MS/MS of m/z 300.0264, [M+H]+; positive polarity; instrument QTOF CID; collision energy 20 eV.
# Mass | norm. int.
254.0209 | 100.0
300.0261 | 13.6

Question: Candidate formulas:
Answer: C13H11ClFNO2S (+2.7 ppm), C13H5N3O6 (+4.3 ppm), C8H11FNO8P (-5.0 ppm), C16H7F2NOS (-8.4 ppm); 63 CHNOPSFCl formulas within 10 ppm
Question: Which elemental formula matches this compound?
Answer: C13H11ClFNO2S
Question: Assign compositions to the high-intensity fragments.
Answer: 254.0209 C12H10ClFNS+
Question: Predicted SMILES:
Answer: CC(C)(C(=O)O)c1csc(-c2c(F)cccc2Cl)n1
